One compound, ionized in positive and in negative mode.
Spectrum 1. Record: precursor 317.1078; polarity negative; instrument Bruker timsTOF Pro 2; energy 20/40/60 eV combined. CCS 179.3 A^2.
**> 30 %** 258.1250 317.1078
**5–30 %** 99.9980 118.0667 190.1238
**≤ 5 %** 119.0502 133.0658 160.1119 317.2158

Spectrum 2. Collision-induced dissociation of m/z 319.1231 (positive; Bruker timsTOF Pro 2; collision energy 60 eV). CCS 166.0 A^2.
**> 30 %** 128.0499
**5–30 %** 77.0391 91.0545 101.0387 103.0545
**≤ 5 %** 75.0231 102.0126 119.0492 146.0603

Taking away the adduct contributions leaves 318.1151 from 317.1078 as [M-H]-, 318.1158 from 319.1231 as [M+H]+.
Which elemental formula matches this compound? C15H18N4O2S
Top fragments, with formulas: from the [M+H]+ precursor, 128.0499 C9H6N+; 103.0545 C8H7+; 101.0387 C8H5+; 91.0545 C7H7+; 77.0391 C6H5+
Top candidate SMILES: O1CC(C)(C)N(C(=O)Nc2nncs2)CC1c1ccccc1
